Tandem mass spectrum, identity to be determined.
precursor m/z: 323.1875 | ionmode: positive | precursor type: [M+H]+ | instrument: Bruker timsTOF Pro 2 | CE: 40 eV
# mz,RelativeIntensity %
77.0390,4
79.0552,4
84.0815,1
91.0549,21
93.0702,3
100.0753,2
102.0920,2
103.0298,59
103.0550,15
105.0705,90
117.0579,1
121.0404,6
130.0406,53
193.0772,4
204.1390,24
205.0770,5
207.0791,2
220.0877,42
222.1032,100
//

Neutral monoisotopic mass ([M+H]+): 323.1875 - 1.0073 = 322.1802 Da
Elemental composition C19H22N4O (+2.7 ppm, RDBE 11), picked from 24 formulas within 10 ppm.
Identify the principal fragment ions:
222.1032 C14H12N3+, loss of C5H11NO
220.0877 C14H10N3+, loss of C5H13NO
130.0406 C7H4N3+, loss of C12H19NO
105.0705 C8H9+, loss of C11H14N4O
103.0298 C6H3N2+, loss of C13H20N2O
Bond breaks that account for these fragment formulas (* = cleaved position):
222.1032 *Cc1ccccc1CNc1cc(C#N)ccn1
220.0877 *Cc1ccccc1CNc1cc(C#N)ccn1
130.0406 *CNc1cc(C#N)ccn1
105.0705 *Cc1ccccc1C*
Output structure N#Cc1ccnc(NCc2ccccc2CN2CCC(O)CC2)c1, formula C19H22N4O.
